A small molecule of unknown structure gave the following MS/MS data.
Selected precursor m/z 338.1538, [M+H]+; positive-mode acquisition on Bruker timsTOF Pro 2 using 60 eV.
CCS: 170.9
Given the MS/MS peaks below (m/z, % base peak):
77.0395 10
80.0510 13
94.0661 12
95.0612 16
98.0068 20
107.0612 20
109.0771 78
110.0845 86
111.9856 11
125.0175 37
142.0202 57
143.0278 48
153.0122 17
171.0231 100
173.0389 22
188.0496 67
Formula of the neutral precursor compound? C16H23N3O3S. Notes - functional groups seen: sulfonamide; benzene ring; pyrazole. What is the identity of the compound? 1,3,5-trimethyl-N-(2-phenoxybutyl)-1H-pyrazole-4-sulfonamide. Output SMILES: C(C)C(CNS(=O)(=O)c1c(C)nn(C)c1C)Oc1ccccc1.
